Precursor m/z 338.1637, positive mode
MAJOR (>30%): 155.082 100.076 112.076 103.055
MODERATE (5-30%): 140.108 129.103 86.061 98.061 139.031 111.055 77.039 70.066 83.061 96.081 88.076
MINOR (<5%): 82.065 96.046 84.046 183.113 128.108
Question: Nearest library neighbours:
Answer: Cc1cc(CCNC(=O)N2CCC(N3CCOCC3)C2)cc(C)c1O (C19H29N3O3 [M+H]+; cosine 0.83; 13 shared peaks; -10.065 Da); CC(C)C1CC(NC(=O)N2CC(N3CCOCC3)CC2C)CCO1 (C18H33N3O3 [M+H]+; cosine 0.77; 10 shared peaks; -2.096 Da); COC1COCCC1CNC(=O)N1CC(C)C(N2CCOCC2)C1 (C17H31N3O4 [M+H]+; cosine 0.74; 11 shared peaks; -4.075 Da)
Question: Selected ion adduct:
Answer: [M+H]+
Question: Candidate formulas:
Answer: C17H24ClN3O2 (+2.1 ppm), C15H20F5N3 (-3.9 ppm), C20H20FN3O (-7.8 ppm), C14H25ClF5N (-9.3 ppm), C11H23N5O7 (-9.9 ppm); 39 CHNOPSFCl formulas within 10 ppm
Question: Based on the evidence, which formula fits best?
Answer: C17H24ClN3O2
Question: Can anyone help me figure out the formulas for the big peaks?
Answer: 155.082 C7H11N2O2+; 112.076 C6H10NO+; 100.076 C5H10NO+
Question: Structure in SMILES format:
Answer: C1COCCN1C1CCN(C(=O)NCCc2cccc(Cl)c2)C1
Question: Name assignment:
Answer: N-[2-(3-chlorophenyl)ethyl]-3-(morpholin-4-yl)pyrrolidine-1-carboxamide
Question: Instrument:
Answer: Bruker timsTOF Pro 2
Question: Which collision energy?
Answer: 60 eV
Question: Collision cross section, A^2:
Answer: 169.2
